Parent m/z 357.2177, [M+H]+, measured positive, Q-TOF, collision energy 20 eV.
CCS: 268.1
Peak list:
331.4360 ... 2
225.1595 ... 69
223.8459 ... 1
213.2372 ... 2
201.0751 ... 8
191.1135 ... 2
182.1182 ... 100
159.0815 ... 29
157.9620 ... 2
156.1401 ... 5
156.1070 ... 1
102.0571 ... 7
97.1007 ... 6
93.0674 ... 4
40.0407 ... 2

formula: C21H28N2O3
smiles: Cc1c(C(C)NC(=O)N2CCOCC(C3CCC3)C2)oc2ccccc12
